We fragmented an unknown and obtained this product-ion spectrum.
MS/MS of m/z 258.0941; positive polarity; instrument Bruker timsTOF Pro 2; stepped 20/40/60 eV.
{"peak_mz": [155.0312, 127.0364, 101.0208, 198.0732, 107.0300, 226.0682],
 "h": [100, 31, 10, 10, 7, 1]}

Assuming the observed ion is [M+H]+, M is 258.0941 - 1.0073 = 257.0868 Da.
18 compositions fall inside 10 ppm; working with C12H13F2NO3 (+1.8 ppm; RDBE 6).
Subformula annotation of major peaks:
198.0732 C10H10F2NO+, loss of C2H4O2
155.0312 C8H5F2O+, loss of C4H9NO2
127.0364 C7H5F2+, loss of C5H9NO3
Product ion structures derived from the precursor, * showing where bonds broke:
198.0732 *C(C)NC(=O)c1cc(C)c(F)cc1F
155.0312 *C(=O)c1cc(C)c(F)cc1F
127.0364 *c1cc(C)c(F)cc1F
Name: methyl (2R)-2-[(2,4-difluoro-5-methylphenyl)formamido]propanoate; Formula: C12H13F2NO3; SMILES: COC(=O)C(C)NC(=O)c1cc(C)c(F)cc1F
